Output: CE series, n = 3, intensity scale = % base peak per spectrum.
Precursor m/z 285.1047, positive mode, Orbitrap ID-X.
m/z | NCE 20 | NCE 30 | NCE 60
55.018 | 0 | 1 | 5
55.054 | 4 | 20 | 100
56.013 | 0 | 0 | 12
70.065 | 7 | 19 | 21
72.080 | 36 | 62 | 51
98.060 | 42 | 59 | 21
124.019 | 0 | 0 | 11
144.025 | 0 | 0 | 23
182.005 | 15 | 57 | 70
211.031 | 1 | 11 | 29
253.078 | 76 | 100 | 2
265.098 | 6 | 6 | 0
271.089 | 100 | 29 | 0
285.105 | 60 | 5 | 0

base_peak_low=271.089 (C12H13F2N2O3+); base_peak_high=55.054 (C4H7+)
- Adduct: [M+H]+
- Top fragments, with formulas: 271.089 C12H13F2N2O3+, 253.078 C12H11F2N2O2+, 211.031 C9H5F2N2O2+, 182.005 C8H2F2NO2+, 144.025 C6H4F2NO+, 98.060 C5H8NO+, 72.080 C4H10N+, 70.065 C4H8N+
- Molecular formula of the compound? C13H14F2N2O3
- Candidate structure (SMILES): COC(=O)c1c(F)ccc(NC(=O)N2CCCC2)c1F
